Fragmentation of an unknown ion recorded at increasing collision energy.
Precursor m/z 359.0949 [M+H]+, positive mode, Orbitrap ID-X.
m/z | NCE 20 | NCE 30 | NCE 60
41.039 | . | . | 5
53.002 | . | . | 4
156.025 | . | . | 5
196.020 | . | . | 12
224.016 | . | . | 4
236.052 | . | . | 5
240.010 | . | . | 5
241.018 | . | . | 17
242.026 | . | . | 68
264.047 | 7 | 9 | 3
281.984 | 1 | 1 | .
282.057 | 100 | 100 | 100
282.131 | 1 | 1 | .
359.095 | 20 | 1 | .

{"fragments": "242.026 C13H5FNO3+, 196.020 C9H4F2NO2+", "formula": "C17H12F2N4O3", "smiles": "CC1COc2c(F)c(F)cc3c(=O)c(C(=O)Nc4ncccn4)cn1c23"}
